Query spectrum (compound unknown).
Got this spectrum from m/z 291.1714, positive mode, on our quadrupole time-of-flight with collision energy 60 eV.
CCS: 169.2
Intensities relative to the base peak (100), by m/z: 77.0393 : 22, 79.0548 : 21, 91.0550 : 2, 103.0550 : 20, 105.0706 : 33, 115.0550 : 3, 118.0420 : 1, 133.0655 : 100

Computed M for [M+H]+: 291.1714 - 1.0073 = 290.1641
Tolerance 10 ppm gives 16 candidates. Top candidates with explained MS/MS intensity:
C16H22N2O3 +3.7 ppm, 100%
C14H19FN6 -4.8 ppm, 50%
C16H22F4 -5.7 ppm, 38%
C11H20F2N6O -8.8 ppm, 39%
C9H19FN8O2 +9.0 ppm, 39%
m/z 133.0655 unexplained by C14H19FN6; explained by C16H22N2O3 as C9H9O+.
With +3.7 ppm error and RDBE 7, C16H22N2O3 fits the fragments better than the alternatives.
Major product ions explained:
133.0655 C9H9O+, loss of C7H14N2O2
105.0706 C8H9+, loss of C8H14N2O3
103.0550 C8H7+, loss of C8H16N2O3
79.0548 C6H7+, loss of C10H16N2O3
77.0393 C6H5+, loss of C10H18N2O3; phenyl
Note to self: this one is COCC1(C(N)=O)CCCN1Cc1ccc2c(c1)CCO2, C16H22N2O3.
Isomers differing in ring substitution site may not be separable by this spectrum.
